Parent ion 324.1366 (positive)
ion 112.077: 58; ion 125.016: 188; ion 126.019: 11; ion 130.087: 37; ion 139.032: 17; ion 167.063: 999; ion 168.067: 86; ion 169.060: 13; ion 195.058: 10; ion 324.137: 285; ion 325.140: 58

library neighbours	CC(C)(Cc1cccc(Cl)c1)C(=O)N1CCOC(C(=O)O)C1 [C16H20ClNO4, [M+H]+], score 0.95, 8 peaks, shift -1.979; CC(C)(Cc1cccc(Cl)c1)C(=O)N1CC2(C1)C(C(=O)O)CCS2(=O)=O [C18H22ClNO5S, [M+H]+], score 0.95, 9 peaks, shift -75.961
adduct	[M+H]+
candidate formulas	C9H22N7O2PS (0.0 ppm), C17H22ClNO3 (+1.6 ppm), C15H24ClF2NS (+2.2 ppm), C13H23F2N3S2 (-2.5 ppm), C11H22F4NO3P (+6.1 ppm); 43 CHNOPSFCl formulas within 10 ppm
formula	C17H22ClNO3
fragments	167.063 C10H12Cl+, 130.087 C6H12NO2+, 125.016 C7H6Cl+, 112.077 C6H10NO+
smiles	CC(C)(Cc1cccc(Cl)c1)C(=O)N1CCC(C(=O)O)CC1
instrument	Bruker timsTOF Pro 2
collision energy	20 eV
ccs	172.8
